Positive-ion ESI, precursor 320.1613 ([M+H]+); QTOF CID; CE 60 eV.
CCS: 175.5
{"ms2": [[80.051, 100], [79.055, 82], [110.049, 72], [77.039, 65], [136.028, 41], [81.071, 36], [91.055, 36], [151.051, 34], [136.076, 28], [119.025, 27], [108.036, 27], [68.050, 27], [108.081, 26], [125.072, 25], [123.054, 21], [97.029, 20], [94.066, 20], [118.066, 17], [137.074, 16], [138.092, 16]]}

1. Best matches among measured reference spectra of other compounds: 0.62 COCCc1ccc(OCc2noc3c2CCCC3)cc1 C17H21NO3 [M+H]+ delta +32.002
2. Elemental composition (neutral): C16H21N3O4
3. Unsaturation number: 8
4. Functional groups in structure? amide, methoxy, pyridine, pyrrolidine
5. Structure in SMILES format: c1cc(OC)ncc1NC(=O)C1CC2CCC1N2C(=O)COC
6. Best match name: 7-(2-methoxyacetyl)-N-(6-methoxypyridin-3-yl)-7-azabicyclo[2.2.1]heptane-2-carboxamide
